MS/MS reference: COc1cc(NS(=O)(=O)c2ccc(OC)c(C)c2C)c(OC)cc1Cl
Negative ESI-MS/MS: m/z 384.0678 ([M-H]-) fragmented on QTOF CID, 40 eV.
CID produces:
         m/z    abundance   annotation
======================================
    354.0216          100 C15H13ClNO5S-
    290.0597           23
    254.0813           13
    248.0257            3
    239.0594           12
    226.0872            6
    184.0160            4   C8H7ClNO2-
    155.9866            2
